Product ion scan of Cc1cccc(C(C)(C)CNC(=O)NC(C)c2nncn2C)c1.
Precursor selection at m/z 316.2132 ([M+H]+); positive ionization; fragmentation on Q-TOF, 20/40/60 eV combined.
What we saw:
Peak m/z | 84.057 | 105.071 | 110.072 | 127.098 | 147.118 | 153.078 | 164.144 | 316.213
Rel. Int. | 1.00 | 0.11 | 0.62 | 0.76 | 0.06 | 0.76 | 0.09 | 0.09
ion | C3H6N3+ | - | C5H8N3+ | C5H11N4+ | C11H15+ | C6H9N4O+ | C11H18N+ | C17H26N5O+
Ion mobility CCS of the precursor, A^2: 172.9
